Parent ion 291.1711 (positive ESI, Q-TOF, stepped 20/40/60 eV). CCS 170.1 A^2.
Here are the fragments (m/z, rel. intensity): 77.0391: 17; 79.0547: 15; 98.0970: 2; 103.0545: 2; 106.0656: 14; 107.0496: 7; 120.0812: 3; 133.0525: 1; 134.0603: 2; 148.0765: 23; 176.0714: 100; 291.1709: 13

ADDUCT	[M+H]+
FORMULA	C16H22N2O3
SMILES	CC(=O)Nc1cc(C(=O)N2CC(C)OC(C)C2)ccc1C
NAME	N-[5-(2,6-dimethylmorpholine-4-carbonyl)-2-methylphenyl]acetamide
